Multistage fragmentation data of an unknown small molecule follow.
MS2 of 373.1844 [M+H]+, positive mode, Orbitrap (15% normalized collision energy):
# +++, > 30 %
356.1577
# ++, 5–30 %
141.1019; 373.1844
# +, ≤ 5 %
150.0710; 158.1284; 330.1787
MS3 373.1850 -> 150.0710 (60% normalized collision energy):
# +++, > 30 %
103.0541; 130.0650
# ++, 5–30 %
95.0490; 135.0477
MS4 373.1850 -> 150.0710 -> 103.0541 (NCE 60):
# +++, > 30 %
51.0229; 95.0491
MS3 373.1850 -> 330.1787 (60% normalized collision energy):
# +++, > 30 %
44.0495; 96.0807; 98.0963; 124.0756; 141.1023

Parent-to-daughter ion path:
C17H24F3N4O2+ -(C8H15F2N3O2)-> C9H9FN+ -(CH2FN)-> C8H7+
C17H24F3N4O2+ -(CHNO)-> C16H23F3N3O+
Elemental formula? C17H23F3N4O2
Structural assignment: NC(=O)NCC1CCCN(C(=O)NCCc2ccccc2C(F)(F)F)C1
